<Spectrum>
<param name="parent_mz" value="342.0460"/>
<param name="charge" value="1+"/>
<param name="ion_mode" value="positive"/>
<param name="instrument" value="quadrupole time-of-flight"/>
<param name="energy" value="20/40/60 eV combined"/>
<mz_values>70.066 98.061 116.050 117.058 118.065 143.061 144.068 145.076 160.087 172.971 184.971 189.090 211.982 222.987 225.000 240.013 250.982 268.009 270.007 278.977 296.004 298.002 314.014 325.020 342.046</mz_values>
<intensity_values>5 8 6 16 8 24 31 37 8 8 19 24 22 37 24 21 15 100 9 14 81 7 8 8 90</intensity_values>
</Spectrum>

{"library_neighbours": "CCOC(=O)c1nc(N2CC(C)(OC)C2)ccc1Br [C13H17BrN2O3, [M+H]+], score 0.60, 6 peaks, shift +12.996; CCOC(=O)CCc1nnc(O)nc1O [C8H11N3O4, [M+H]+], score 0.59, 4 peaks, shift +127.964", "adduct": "[M+H]+", "formula": "C13H16BrN3O3", "fragments": "296.004 C11H11BrN3O2+, 268.009 C10H11BrN3O+, 222.987 C9H8BrN2+, 145.076 C9H9N2+, 144.068 C9H8N2+", "neutral_losses": "C2H6O (ethanol) to 296.004", "smiles": "CCOC(=O)c1nc(N2CCC(C(N)=O)C2)ccc1Br", "name": "ethyl 3-bromo-6-(3-carbamoylpyrrolidin-1-yl)pyridine-2-carboxylate"}
